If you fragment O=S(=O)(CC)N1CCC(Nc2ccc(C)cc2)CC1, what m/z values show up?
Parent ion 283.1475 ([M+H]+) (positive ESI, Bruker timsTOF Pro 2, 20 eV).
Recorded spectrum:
176.075	999
283.148	499
122.028	333
84.081	195
108.081	177
178.072	59
112.113	27
